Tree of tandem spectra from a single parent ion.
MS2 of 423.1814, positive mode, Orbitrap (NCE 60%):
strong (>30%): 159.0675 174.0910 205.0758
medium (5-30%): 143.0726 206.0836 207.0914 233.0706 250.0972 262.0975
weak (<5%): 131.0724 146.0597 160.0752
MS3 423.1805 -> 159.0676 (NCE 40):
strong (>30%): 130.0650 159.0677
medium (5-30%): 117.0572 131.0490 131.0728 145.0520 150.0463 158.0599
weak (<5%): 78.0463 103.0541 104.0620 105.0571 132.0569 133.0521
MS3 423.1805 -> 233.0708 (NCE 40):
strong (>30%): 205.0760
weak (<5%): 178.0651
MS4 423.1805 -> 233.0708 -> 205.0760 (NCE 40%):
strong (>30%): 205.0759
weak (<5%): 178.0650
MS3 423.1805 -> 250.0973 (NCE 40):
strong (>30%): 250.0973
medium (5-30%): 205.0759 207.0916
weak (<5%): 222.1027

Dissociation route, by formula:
C26H23N4O2+ -(C16H14N3O)-> C10H9NO+
C26H23N4O2+ -(C11H14N2O)-> C15H9N2O+ -(CO)-> C14H9N2+
C26H23N4O2+ -(C11H11NO)-> C15H12N3O+
{"adduct": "[M+H]+", "formula": "C26H22N4O2", "smiles": "COc1ccc2[nH]cc(CCNC(=O)c3cc(-c4ccccn4)nc4ccccc34)c2c1", "name": "N-[2-(5-METHOXY-1H-INDOL-3-YL)ETHYL]-2-(PYRIDIN-2-YL)QUINOLINE-4-CARBOXAMIDE"}
